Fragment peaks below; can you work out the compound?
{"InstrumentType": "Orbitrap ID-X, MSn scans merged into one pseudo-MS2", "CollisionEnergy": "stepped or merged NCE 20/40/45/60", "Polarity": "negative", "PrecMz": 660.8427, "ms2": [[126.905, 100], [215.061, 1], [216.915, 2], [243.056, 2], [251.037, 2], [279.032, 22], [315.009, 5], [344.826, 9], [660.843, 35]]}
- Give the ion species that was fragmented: [M-H]-
- Formula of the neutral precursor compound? C22H14Cl2I2N2O2
- Annotated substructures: amide, phenol, nitrile, benzene ring, aryl chloride
- Identity: Closantel
- Which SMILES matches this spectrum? Cc1cc(C(C#N)c2ccc(Cl)cc2)c(Cl)cc1NC(=O)c1cc(I)cc(I)c1O
